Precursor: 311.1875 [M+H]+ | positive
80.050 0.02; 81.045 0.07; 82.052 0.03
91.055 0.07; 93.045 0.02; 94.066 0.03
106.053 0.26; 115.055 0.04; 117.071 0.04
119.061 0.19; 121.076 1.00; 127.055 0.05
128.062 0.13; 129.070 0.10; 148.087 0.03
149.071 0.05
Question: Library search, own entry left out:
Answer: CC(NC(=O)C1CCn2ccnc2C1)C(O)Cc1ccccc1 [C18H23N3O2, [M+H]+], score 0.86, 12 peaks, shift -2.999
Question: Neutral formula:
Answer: C18H22N4O
Question: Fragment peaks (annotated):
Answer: 129.070 C10H9+; 128.062 C10H8+; 121.076 C7H9N2+; 119.061 C7H7N2+; 106.053 C6H6N2+
Question: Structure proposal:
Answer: O=C(NC1CNCC1c1ccccc1)C1CCn2ccnc2C1
Question: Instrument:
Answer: Bruker timsTOF Pro 2
Question: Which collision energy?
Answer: 60 eV
Question: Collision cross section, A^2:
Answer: 174.5
